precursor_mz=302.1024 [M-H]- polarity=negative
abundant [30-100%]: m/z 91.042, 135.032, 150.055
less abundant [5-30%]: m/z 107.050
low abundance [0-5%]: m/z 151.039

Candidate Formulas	C8H21N3O7S (-1.1 ppm), C14H19F2NO2S (-2.6 ppm), C16H17NO5 (-3.3 ppm); 18 CHNOPSFCl formulas within 5 ppm
Formula	C16H17NO5
Smiles	COC(=O)c1ccc(NC(=O)C2CC=CCC2C(=O)O)cc1
Name	6-{[4-(methoxycarbonyl)anilino]carbonyl}-3-cyclohexene-1-carboxylic acid
Instrument	Orbitrap ID-X
Collision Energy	NCE 60
